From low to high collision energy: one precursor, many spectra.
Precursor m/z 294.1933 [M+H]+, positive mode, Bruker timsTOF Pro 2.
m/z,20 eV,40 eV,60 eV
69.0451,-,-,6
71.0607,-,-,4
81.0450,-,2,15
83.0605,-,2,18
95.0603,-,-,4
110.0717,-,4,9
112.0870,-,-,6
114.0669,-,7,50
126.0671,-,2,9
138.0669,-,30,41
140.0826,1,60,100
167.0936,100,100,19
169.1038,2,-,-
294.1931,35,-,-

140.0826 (C6H10N3O+) becomes the base peak at high energy, while 167.0936 (C7H11N4O+) holds that role at low energy.
Elemental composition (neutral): C14H23N5O2. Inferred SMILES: CC1CCCCN1C(=O)CN1CCn2c(nn(C)c2=O)C1.
